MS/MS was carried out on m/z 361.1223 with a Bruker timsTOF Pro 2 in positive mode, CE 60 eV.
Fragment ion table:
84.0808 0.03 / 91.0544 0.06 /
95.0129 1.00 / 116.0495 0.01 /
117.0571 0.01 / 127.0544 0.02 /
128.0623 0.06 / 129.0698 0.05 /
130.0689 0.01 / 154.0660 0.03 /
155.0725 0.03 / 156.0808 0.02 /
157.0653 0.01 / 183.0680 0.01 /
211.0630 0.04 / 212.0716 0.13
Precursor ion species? [M+H]+. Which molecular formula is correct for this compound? C18H20N2O4S. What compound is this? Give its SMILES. O=C(c1ccco1)N1CCc2cc(S(=O)(=O)N3CCCCC3)ccc21.
